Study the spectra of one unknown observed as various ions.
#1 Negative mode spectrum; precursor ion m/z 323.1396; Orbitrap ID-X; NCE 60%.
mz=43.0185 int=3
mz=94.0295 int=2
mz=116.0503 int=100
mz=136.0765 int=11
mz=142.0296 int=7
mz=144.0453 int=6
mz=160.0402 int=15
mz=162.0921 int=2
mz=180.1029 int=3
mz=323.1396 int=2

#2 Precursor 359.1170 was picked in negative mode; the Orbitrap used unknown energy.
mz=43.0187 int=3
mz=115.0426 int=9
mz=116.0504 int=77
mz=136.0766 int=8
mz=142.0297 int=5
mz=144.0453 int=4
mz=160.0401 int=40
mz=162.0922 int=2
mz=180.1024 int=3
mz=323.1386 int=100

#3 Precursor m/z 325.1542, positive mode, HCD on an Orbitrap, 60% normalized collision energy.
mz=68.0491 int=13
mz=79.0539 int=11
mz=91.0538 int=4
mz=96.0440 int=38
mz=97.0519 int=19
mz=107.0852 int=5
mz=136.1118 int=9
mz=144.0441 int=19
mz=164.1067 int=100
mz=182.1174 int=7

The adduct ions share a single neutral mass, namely 324.1469 from 323.1396 as [M-H]-, 324.1476 from 359.1170 as [M+Cl]-, 324.1469 from 325.1542 as [M+H]+.
What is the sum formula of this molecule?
C19H20N2O3
What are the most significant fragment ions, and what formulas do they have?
from the [M+H]+ precursor, 164.1067 C10H14NO+; 144.0441 C9H6NO+; 97.0519 C5H7NO+; 96.0440 C5H6NO+; 68.0491 C4H6N+
Q: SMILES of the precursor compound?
O=C(OC1CC2CC3CC(C1)N2CC3=O)c1c[nH]c2ccccc12
Molecule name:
dolasetron
